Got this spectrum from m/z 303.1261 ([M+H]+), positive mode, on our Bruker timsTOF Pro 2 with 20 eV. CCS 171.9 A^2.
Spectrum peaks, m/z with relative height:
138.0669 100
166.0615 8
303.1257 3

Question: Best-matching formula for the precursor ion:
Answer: C15H16FN4O2+
Question: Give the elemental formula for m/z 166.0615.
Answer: C7H8N3O2+
Question: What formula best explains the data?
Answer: C15H15FN4O2
Question: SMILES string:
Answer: Cc1cc(NC(=O)C(=O)N2CCc3cccc(F)c32)nn1C
